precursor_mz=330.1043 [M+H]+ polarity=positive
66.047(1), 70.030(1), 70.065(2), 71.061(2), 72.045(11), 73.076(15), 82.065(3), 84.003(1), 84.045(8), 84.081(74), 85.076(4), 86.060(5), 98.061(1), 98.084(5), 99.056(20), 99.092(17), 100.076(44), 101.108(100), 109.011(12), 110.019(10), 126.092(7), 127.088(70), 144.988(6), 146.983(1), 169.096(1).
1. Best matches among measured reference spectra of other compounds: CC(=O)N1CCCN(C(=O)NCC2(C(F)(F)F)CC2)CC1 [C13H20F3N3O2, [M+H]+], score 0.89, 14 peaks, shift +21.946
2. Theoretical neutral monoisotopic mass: 329.0965
3. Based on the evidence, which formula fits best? C14H20ClN3O2S
4. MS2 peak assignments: 127.088 C6H11N2O+; 109.011 C6H5S+; 101.108 C5H13N2+; 100.076 C5H10NO+; 99.092 C5H11N2+; 99.056 C4H7N2O+; 84.081 C5H10N+; 73.076 C3H9N2+
5. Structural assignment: CC(=O)N1CCCN(C(=O)NCCc2ccc(Cl)s2)CC1
6. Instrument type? Bruker timsTOF Pro 2
7. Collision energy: 60 eV
8. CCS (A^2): 166.3
